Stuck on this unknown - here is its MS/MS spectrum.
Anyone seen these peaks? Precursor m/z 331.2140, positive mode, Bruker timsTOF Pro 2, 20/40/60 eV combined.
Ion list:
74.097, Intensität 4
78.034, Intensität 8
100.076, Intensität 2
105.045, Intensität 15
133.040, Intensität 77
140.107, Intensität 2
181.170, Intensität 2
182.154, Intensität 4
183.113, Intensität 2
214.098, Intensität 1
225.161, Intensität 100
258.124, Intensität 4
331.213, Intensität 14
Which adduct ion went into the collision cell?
[M+H]+
Elemental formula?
C18H26N4O2
Annotated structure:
CC(C)N(C)C(=O)CC1CCN(C(=O)c2cc(C#N)cn2C)CC1
Which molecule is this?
2-[1-(4-cyano-1-methyl-1H-pyrrole-2-carbonyl)piperidin-4-yl]-N-methyl-N-(propan-2-yl)acetamide
